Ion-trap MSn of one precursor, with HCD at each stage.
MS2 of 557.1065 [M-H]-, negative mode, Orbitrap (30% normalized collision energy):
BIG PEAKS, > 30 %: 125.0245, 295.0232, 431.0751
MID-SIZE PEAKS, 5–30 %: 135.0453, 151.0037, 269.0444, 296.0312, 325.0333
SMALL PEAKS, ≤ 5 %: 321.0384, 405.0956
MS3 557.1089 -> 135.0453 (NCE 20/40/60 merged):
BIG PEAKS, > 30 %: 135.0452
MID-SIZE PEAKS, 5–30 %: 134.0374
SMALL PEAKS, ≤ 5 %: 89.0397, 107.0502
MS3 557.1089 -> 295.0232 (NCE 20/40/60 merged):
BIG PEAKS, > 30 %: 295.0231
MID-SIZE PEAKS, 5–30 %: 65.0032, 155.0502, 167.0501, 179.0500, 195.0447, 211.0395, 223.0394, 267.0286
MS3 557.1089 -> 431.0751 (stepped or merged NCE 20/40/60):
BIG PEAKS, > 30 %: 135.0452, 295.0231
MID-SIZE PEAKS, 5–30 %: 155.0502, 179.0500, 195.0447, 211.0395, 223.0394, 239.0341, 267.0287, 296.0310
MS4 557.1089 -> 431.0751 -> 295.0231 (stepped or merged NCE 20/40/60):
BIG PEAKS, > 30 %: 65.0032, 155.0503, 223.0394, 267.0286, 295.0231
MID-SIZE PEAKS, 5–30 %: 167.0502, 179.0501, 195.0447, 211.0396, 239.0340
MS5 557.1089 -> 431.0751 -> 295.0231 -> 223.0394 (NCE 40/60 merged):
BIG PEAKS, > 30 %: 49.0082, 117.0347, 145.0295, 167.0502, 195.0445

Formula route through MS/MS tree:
C30H21O11- -(C22H14O9)-> C8H7O2-
C30H21O11- -(C14H14O5)-> C16H7O6-
C30H21O11- -(C6H6O3)-> C24H15O8- -(C8H8O2)-> C16H7O6- -(C2O3)-> C14H7O3-
FORMULA	C30H22O11
SMILES	c12c(O)cc(O)c(C3C(=O)c4c(O)cc(O)cc4OC3c3ccc(O)c(O)c3)c1OC(c1ccc(O)cc1)CC2=O
